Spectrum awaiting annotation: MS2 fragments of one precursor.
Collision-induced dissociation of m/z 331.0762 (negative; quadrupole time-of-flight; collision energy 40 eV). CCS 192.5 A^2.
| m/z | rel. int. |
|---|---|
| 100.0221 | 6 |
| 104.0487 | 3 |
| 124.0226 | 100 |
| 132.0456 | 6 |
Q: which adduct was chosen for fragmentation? [M-H]-. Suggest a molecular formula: C16H16N2O4S. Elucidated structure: c1(C2CC2)nc(C(=O)NCc2ccc(C(=O)O)c(OC)c2)cs1. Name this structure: 4-{[(2-cyclopropyl-1,3-thiazol-4-yl)formamido]methyl}-2-methoxybenzoic acid.
